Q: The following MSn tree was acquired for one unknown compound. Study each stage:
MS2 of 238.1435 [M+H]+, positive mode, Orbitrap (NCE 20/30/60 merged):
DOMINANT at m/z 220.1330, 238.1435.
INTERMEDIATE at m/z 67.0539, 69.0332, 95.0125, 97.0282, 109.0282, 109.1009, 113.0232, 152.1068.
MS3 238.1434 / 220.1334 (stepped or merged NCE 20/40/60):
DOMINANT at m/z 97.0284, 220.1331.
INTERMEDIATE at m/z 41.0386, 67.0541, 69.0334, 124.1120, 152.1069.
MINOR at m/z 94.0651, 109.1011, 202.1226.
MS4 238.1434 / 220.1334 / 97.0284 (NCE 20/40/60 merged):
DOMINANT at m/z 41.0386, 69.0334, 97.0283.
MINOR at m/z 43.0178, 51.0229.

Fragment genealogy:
C13H20NO3+, minus H2O gives C13H18NO2+, minus C8H13N gives C5H5O2+
Formula: C13H19NO3
Smiles: O=C(O)C1(C(=O)N2CC3CCCCC3C2)CC1
